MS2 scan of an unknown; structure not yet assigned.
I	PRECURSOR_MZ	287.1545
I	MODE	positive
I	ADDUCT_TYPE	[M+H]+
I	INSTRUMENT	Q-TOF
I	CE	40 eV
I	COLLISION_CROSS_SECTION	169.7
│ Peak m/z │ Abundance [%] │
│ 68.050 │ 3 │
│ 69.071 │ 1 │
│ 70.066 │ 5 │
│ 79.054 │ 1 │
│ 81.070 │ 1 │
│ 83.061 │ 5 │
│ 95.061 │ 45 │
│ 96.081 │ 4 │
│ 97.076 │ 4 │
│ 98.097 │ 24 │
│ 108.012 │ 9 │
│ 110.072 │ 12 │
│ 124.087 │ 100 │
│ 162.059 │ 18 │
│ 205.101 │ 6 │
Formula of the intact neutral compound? C12H22N4O2S. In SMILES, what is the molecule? CN(Cc1cnn(C)c1)S(=O)(=O)N1CCCCCC1.
